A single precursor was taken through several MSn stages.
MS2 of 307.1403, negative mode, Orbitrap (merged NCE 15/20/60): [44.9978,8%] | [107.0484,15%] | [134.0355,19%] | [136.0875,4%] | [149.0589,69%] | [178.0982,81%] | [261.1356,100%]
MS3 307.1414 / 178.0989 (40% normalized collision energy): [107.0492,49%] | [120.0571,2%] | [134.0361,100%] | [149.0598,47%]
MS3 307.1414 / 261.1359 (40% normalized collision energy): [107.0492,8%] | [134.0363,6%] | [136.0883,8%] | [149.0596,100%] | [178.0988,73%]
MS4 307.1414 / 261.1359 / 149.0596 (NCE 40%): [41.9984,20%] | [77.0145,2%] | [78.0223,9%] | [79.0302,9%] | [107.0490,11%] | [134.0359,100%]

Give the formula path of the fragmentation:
C14H19N4O4-, minus C5H7NO3 gives C9H12N3O-
C14H19N4O4-, minus CH2O2 gives C13H17N4O2-, minus C6H10NO gives C7H7N3O-
What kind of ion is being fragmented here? [M+HCOO]-
So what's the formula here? C13H18N4O2
Can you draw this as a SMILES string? CCN(C(C)=O)c1ccc(NC(=O)NC2CC2)cn1
